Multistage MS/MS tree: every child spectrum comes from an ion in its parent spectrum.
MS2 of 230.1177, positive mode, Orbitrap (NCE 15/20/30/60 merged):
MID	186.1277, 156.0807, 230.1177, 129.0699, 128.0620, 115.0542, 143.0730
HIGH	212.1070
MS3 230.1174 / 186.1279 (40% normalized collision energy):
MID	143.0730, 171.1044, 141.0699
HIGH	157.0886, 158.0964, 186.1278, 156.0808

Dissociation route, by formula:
C14H16NO2+, minus CO2 gives C13H16N+
{"adduct": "[M+H]+", "formula": "C14H15NO2", "smiles": "CCn1cc(-c2ccccc2)c(C(=O)O)c1C"}
